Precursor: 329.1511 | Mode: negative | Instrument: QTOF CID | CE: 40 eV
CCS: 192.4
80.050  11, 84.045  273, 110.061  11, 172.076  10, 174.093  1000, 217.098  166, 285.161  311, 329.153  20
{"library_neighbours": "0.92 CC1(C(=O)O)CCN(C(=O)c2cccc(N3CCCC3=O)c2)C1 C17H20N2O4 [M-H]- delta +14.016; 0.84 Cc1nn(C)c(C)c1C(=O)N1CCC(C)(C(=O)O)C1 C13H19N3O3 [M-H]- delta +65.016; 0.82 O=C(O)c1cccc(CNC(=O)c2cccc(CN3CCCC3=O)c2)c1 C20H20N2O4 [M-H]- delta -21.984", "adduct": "[M-H]-", "neutral_mass": "330.1580", "formula": "C18H22N2O4", "smiles": "c1(CN2CCCC2=O)ccc(C(=O)N2CCC(C)(C(=O)O)C2)cc1"}
